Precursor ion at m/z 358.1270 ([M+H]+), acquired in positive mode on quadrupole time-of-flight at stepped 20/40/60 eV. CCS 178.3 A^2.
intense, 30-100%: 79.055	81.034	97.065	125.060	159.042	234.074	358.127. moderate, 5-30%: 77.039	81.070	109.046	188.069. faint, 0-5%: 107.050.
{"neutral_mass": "357.1188", "candidate_formulas": "C17H18F3NO4 (+2.6 ppm), C14H25ClFNO4S (+5.7 ppm), C13H25FNO5PS (+6.2 ppm); 76 CHNOPSFCl formulas within 10 ppm", "formula": "C17H18F3NO4", "fragments": "234.074 C10H11F3NO2+; 159.042 C8H6F3+; 97.065 C6H9O+; 81.034 C5H5O+; 79.055 C6H7+", "diagnostic_ions": "77.039 = phenyl", "smiles": "O=C(O)CN(Cc1ccc(C(F)(F)F)cc1)C(=O)C1CC2CCC1O2"}
